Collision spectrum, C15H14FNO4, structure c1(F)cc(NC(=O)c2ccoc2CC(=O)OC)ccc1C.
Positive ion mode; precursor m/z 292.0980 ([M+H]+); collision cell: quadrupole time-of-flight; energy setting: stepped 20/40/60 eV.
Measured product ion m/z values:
ions = [(81.034, 5, "C5H5O+"), (95.013, 6, "C5H3O2+"), (109.029, 33, "C6H5O2+"), (109.045, 6, "C7H6F+"), (138.072, 6), (139.040, 100), (161.064, 5, "C10H8FN+"), (164.051, 41), (167.034, 14, "C8H7O4+"), (204.082, 5, "C12H11FNO+"), (232.077, 35, "C13H11FNO2+"), (260.072, 10, "C14H11FNO3+")]
